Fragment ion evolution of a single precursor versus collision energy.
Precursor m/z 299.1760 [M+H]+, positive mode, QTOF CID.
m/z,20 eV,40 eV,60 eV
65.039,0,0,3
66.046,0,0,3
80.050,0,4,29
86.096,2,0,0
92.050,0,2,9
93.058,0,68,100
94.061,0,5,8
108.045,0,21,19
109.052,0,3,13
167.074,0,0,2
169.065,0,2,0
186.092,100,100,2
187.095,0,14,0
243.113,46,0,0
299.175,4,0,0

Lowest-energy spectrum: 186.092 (C12H12NO+) on top. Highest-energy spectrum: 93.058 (C6H7N+) on top.
Which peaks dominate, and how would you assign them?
243.113 C14H15N2O2+; 186.092 C12H12NO+; 109.052 C6H7NO+; 108.045 C6H6NO+; 93.058 C6H7N+; 80.050 C5H6N+
Deduce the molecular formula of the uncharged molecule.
C18H22N2O2
Identify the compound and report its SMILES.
CC(C)(C)NCC(=O)Nc1ccccc1Oc1ccccc1
Give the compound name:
2-(tert-butylamino)-N-(2-phenoxyphenyl)acetamide
